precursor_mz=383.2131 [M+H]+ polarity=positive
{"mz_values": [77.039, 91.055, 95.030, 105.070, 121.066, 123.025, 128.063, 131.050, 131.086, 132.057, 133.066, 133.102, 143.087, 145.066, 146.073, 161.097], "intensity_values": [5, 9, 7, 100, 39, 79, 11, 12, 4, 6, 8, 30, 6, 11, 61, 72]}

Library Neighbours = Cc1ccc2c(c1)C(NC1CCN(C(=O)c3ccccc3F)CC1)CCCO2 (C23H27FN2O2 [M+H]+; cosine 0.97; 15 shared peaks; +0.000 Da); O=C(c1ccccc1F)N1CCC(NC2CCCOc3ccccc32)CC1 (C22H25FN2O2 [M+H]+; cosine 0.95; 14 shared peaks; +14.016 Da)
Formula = C23H27FN2O2
Diagnostic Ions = 91.055 = benzyl/tropylium
Groups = amide, secondary amine, benzene ring, piperidine, aryl fluoride
Smiles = Cc1ccc2c(c1)OCCCC2NC1CCN(C(=O)c2ccccc2F)CC1
Instrument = Bruker timsTOF Pro 2
Collision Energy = 60 eV
Ccs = 189.7
